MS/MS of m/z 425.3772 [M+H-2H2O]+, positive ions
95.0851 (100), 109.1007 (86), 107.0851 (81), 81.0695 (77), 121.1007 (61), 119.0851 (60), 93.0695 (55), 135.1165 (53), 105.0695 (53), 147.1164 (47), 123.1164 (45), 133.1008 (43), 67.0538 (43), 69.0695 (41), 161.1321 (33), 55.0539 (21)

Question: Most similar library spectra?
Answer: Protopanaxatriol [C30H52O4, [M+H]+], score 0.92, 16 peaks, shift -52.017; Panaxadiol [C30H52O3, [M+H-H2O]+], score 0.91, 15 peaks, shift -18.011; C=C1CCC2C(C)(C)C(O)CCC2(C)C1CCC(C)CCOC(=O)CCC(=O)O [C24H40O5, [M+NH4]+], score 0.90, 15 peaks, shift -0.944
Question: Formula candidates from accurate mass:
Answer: C30H52O3 (-1.3 ppm), C23H52N6OS (-2.8 ppm), C27H53FO4 (-3.8 ppm), C28H51F3O (+4.0 ppm); 9 CHNOPSFCl formulas within 5 ppm
Question: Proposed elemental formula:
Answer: C30H52O3
Question: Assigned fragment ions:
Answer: 121.1007 C9H13+; 109.1007 C8H13+; 107.0851 C8H11+; 95.0851 C7H11+; 81.0695 C6H9+
Question: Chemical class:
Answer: Prenol lipids / Triterpenoids
Question: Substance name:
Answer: Protopanaxadiol
Question: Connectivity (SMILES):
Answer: CC(C)=CCCC(C)(O)C1CCC2(C)C1C(O)CC1C3(C)CCC(O)C(C)(C)C3CCC12C
Question: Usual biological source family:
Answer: Betulaceae
Question: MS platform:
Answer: Orbitrap ID-X
Question: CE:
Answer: NCE 60
